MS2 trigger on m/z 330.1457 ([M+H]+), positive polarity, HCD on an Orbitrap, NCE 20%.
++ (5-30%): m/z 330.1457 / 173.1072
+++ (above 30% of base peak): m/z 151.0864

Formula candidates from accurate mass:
C18H15N7 (-1.4 ppm), C13H26F2NO2PS (-1.7 ppm), C17H19N3O4 (+2.6 ppm), C11H21F2N3O6 (-4.3 ppm); 21 CHNOPSFCl formulas within 5 ppm
Neutral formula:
C17H19N3O4
Candidate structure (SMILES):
C1Cc2c(c(CNC(=O)c3ccc(C(=O)OC)cc3)nn2C)CO1
